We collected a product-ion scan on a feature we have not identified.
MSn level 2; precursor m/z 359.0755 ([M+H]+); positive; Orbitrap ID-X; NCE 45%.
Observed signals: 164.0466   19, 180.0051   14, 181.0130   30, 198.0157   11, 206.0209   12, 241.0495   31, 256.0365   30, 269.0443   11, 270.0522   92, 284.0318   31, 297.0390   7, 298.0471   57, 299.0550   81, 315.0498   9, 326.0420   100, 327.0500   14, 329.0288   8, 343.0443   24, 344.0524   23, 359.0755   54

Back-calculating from [M+H]+, 359.0755 - 1.0073 yields a neutral mass of 358.0682 Da.
Filtering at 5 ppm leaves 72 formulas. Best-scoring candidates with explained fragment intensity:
C13H15ClN4O6 +0.6 ppm, 98%
C18H14O8 -1.8 ppm, 100%
C14H10F4N4O3 -1.9 ppm, 95%
Coverage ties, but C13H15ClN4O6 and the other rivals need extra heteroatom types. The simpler C18H14O8 is right (-1.8 ppm; RDBE 12).
Reading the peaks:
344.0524 C17H12O8+, loss of a methyl radical (CH3)
343.0443 C17H11O8+, loss of CH4
327.0500 C17H11O7+, loss of methanol (CH4O)
326.0420 C17H10O7+, loss of CH5O
299.0550 C16H11O6+, loss of C2H4O2
298.0471 C16H10O6+, loss of C2H5O2
284.0318 C15H8O6+, loss of C3H7O2
270.0522 C15H10O5+, loss of C3H5O3
164.0466 C9H8O3+, loss of C9H7O5
Fragment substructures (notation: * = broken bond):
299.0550 *c1cc(-c2coc3cc4c(c(O)c3c2=O)OCO4)cc(O)c1*
298.0471 *c1cc(-c2coc3cc4c(c(O)c3c2=O)OCO4)cc(O)c1*
Classification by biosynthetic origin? Shikimates and Phenylpropanoids; Isoflavonoids
Most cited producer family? Iridaceae
The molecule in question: Dichotomitin (C18H14O8), SMILES COc1cc(-c2coc3cc4c(c(O)c3c2=O)OCO4)cc(O)c1OC.
